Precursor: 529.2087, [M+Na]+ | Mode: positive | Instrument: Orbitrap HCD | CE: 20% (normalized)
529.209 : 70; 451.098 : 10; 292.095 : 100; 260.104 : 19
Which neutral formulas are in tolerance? C32H30N2O4 (-2.1 ppm), C26H35ClN2O6 (+2.2 ppm), C18H38ClF2N6O2PS (+4.7 ppm), C12H31F5N10O4S (+4.8 ppm); 153 CHNOPSFCl formulas within 5 ppm
Write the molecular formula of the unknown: C32H30N2O4
Ring/double-bond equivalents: 19
Ontology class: Organic acids and derivatives / Carboxylic acids and derivatives
Annotated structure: O=C(NC(COC(=O)C(Cc1ccccc1)NC(=O)c1ccccc1)Cc1ccccc1)c1ccccc1
What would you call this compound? Asperphenamate
List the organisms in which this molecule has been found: Penicillium spathulatum, Begonia nantoensis, Penicillium megasporum, among others
